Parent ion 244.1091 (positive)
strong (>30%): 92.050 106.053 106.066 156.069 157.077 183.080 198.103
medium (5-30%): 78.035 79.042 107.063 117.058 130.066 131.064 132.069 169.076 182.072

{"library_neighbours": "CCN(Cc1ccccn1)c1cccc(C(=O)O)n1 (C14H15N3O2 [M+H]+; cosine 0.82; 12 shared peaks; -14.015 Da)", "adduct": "[M+H]+", "neutral_mass": "243.1008", "candidate_formulas": "C13H13N3O2 (+4.3 ppm), C8H19FNO4P (-7.2 ppm), C8H14ClN7 (+7.8 ppm); 15 CHNOPSFCl formulas within 10 ppm", "formula": "C13H13N3O2", "fragments": "198.103 C12H12N3+; 106.066 C7H8N+; 92.050 C6H6N+", "neutral_losses": "CH2O2 (formic acid (or H2O + CO)) to 198.103", "smiles": "CN(Cc1ccccn1)c1cccc(C(=O)O)n1", "instrument": "Bruker timsTOF Pro 2", "collision_energy": "40 eV"}
